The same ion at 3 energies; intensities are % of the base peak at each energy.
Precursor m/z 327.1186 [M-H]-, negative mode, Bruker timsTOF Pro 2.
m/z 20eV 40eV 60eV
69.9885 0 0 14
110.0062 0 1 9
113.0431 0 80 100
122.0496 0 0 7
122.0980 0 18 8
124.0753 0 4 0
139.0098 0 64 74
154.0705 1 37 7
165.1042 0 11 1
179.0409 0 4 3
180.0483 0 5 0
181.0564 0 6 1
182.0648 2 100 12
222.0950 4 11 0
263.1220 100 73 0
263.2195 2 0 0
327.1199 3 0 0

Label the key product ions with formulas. 263.1220 C14H19N2OS-, 222.0950 C12H16NOS-, 182.0648 C9H12NOS-, 139.0098 C6H5NOS-. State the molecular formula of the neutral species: C15H21FN2O3S. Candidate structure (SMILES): Cc1nc(CC(C)C)c(C(=O)N2CCC(CF)(C(=O)O)C2)s1.
